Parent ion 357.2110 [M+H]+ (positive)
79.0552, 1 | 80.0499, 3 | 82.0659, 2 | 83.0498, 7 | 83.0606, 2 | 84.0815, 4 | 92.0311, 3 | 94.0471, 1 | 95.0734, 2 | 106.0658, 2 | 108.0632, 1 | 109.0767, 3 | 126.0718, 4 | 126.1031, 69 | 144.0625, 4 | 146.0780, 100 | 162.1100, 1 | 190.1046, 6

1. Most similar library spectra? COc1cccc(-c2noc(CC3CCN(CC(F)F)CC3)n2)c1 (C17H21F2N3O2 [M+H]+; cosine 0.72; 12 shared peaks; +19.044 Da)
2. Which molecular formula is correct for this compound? C17H26F2N4O2
3. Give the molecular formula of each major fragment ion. 146.0780 C7H10F2N+, 126.1031 C6H12N3+, 126.0718 C7H9FN+, 84.0815 C5H10N+, 83.0498 C5H7O+
4. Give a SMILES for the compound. N1(C(C)=O)CCCC(c2noc(CC3CCN(CC(F)F)CC3)n2)C1
5. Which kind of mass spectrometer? Bruker timsTOF Pro 2
6. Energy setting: 60 eV
7. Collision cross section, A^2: 174.6
